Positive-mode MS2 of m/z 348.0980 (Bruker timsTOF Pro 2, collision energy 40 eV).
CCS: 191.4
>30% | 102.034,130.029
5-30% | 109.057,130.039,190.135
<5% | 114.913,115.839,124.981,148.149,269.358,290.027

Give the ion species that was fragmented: [M+Na]+
Neutral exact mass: 325.1081
Formula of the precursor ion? C16H20ClNNaO4+
Q: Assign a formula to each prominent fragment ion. 130.029 C8H4NO+; 102.034 C7H4N+
The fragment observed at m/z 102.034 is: C7H4N+
What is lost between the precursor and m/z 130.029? C8H16ClNaO3
Top-ranked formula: C16H20ClNO4
double_bond_equivalents: 7
Structural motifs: carboxylic acid, amide, benzene ring, aryl chloride
What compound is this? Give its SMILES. Cc1cc(C(=O)NCC(C(=O)O)C2CCOCC2)ccc1Cl
What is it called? 3-[(4-chloro-3-methylphenyl)formamido]-2-(oxan-4-yl)propanoic acid
